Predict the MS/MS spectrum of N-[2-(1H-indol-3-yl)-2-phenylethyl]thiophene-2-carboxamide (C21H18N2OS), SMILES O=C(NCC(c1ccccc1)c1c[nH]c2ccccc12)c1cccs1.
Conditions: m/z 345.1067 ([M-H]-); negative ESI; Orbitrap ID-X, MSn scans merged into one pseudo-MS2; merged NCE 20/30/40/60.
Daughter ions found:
41.9981[93] [CNO-]
56.9800[4]
82.9956[28] [C4H3S-]
116.0500[2] [C8H6N-]
126.0012[40] [C5H4NOS-]
128.0500[4] [C9H6N-]
132.0449[22]
142.0292[3]
192.0810[12]
205.0887[23] [C15H11N-]
206.0965[15] [C15H12N-]
220.0757[100]
261.1014[6] [C17H13N2O-]
345.1042[99] [C21H17N2OS-]
